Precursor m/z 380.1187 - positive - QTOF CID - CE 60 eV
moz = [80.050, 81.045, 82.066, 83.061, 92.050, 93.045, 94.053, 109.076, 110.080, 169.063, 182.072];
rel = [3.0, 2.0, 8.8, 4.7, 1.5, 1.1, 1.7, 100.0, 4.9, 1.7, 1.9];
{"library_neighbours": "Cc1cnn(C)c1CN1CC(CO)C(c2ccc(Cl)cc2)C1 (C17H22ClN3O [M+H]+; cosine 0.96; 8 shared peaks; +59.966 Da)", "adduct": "[M+H]+", "neutral_mass": "379.1103", "formula": "C19H17N5O2S", "smiles": "Cn1cc(CCOC(=O)c2csc(-c3cnn(-c4ccccc4)c3)n2)cn1"}
